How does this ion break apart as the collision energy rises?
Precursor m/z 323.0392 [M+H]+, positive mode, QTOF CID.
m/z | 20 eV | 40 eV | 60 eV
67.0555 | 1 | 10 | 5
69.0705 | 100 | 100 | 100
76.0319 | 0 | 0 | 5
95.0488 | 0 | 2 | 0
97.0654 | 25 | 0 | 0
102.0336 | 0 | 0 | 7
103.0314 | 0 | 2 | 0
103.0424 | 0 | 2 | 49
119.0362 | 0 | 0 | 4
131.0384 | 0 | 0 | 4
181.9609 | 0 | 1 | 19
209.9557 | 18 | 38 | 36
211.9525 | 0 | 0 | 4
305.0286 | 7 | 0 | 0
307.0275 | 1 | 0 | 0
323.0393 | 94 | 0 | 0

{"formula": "C14H15BrN2O2", "smiles": "CC1(C(=O)NCc2nc3cc(Br)ccc3o2)CCC1", "name": "N-[(5-bromo-1,3-benzoxazol-2-yl)methyl]-1-methylcyclobutane-1-carboxamide"}
